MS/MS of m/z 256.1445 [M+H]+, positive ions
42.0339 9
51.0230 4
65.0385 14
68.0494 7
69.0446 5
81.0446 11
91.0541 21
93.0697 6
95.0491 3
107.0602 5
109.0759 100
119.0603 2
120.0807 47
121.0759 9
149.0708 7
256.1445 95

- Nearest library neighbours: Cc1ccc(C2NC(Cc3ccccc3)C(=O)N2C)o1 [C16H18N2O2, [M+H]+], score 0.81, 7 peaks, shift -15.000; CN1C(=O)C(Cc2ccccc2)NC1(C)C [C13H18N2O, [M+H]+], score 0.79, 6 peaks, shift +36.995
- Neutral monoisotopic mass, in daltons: 255.1372
- Elemental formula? C15H17N3O
- For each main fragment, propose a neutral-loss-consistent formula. 120.0807 C8H10N+, 109.0759 C6H9N2+, 91.0541 C7H7+
- Detected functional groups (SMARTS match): amide; benzene ring; imidazole
- What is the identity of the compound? 2-(2-cyclopropyl-1H-imidazol-1-yl)-N-(2-methylphenyl)acetamide
- SMILES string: Cc1ccccc1NC(=O)Cn1ccnc1C1CC1
- MS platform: Orbitrap ID-X, MSn scans merged into one pseudo-MS2
- Collision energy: NCE 20/40/45/60 merged
